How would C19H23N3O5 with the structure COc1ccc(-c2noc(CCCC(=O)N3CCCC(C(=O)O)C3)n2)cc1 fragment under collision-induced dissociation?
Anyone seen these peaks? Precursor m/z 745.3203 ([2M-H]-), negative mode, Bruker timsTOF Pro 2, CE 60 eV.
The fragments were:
| m/z | rel. int. | ion |
|---|---|---|
| 372.155 | 51 | C19H22N3O5- |
| 328.166 | 9 | C18H22N3O3- |
| 128.072 | 100 | C6H10NO2- |
| 126.092 | 19 | C7H12NO- |
CCS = 261.1
